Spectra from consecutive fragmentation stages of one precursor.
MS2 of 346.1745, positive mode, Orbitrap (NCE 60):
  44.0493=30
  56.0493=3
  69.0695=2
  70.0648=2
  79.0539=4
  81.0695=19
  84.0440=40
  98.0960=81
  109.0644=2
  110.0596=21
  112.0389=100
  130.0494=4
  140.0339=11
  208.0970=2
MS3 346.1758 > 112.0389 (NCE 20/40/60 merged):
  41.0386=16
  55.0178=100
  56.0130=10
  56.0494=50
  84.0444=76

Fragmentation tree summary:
C18H24N3O4+ -(C13H18N2O2)-> C5H6NO2+
1. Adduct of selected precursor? [M+H]+
2. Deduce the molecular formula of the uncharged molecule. C18H23N3O4
3. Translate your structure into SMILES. Cc1cc(OCC2CCCN(C(=O)CN3C(=O)CCC3=O)C2)ccn1
